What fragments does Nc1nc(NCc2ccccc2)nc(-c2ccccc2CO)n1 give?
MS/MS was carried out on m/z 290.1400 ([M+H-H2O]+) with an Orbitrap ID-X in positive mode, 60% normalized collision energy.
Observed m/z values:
m/z 91.0540, intensità 100 "C7H7+"
m/z 133.0759, intensità 13
m/z 158.0712, intensità 8 "C9H8N3+"
